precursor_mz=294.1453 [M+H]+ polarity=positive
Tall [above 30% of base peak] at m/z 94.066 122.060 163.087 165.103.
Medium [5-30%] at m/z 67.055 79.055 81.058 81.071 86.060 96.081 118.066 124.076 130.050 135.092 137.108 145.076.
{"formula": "C14H19N3O4", "rdbe": "7", "groups": "carboxylic acid; amide; morpholine; pyrimidine", "smiles": "C1C(C(=O)O)OCCN1C(=O)c1cnc(C)nc1C(C)C", "instrument": "Bruker timsTOF Pro 2", "collision_energy": "40 eV", "ccs": "168.1"}
